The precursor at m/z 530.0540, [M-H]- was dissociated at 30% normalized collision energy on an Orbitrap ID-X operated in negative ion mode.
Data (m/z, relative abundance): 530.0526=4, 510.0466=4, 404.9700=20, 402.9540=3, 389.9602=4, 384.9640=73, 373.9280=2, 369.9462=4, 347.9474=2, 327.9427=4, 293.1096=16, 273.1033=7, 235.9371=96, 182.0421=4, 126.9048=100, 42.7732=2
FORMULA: C21H21F3IN3O2
CLASS: Benzene and substituted derivatives / Benzoic acids and derivatives
SMILES: Fc1ccc(C(=O)N2CC(O)(C3CCCCN3)C2)c(Nc2ccc(I)cc2F)c1F
NAME: Cobimetinib
